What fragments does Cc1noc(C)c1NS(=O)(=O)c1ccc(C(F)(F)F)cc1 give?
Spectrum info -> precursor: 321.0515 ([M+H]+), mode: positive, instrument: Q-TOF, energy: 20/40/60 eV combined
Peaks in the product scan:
DOMINANT: 112.0636 [C5H8N2O+] 145.0267 [C7H4F3+] 192.9933 [C7H4F3OS+]. INTERMEDIATE: 86.0606 164.9985 173.0329 208.9884 [C7H4F3O2S+] 321.0515 [C12H12F3N2O3S+].
CCS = 166.7
